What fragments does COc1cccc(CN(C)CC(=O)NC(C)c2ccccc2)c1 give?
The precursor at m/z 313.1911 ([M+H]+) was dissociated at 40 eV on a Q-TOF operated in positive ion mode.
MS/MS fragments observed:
30-100%: m/z 121.065 [C8H9O+]
5-30%: m/z 91.055 [C7H7+]	105.070 [C8H9+]
0-5%: m/z 77.039 [C6H5+]	164.108 [C10H14NO+]
